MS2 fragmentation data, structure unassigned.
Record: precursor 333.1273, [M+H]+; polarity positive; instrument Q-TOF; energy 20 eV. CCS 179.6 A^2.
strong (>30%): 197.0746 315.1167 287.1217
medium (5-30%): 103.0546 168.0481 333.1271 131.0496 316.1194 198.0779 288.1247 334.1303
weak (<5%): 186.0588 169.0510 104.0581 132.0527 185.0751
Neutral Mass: 332.1195
Formula: C17H20N2O3S
Smiles: CC(C)(C)c1nc(C(=O)NCC(C(=O)O)c2ccccc2)cs1
